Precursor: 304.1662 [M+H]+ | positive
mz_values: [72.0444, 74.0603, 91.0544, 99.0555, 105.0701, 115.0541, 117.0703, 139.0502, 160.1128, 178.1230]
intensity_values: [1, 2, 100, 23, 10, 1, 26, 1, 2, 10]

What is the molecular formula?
C16H21N3O3
Exercise: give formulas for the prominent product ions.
117.0703 C9H9+; 99.0555 C4H7N2O+; 91.0544 C7H7+
Moieties:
amide, alcohol, tertiary amine, benzene ring
Annotated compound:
2-[(1-hydroxy-3-phenylpropan-2-yl)(methyl)amino]-N-(5-methyl-1,2-oxazol-3-yl)acetamide
Structural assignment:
Cc1cc(NC(=O)CN(C)C(CO)Cc2ccccc2)no1
Instrument:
Bruker timsTOF Pro 2
CE:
40 eV
Collision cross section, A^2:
170.8
